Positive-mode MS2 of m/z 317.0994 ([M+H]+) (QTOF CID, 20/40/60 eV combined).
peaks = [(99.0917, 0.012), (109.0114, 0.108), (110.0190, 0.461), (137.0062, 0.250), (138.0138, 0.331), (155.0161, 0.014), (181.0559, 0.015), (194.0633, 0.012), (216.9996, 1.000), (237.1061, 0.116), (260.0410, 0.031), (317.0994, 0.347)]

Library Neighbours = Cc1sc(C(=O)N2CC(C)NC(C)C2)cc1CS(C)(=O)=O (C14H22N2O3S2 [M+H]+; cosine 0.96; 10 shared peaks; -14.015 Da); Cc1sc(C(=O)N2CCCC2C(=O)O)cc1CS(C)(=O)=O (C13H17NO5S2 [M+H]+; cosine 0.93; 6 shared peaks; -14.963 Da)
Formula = C13H20N2O3S2
Fragments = 216.9996 C8H9O3S2+; 138.0138 C7H6OS+; 110.0190 C6H6S+
Smiles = Cc1sc(C(=O)N2CCNC(C)C2)cc1CS(C)(=O)=O
Name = 1-[4-(methanesulfonylmethyl)-5-methylthiophene-2-carbonyl]-3-methylpiperazine
